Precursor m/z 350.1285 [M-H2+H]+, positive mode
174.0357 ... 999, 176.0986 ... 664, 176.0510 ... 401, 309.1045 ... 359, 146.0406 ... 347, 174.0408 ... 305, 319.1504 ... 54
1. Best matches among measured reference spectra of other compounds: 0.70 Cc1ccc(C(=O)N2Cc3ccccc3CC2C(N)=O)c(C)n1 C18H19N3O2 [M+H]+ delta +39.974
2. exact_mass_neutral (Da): 351.1383
3. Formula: C20H18FN3O2
4. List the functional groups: amide; phenol; aniline nitrogen; benzene ring; pyridine; piperazine; aryl fluoride
5. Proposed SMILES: O=C(c1cnc2ccc(F)cc2c1)N1CCN(c2ccccc2O)CC1
6. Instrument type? Bruker timsTOF Pro 2
7. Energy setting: 40 eV
8. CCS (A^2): 186.8
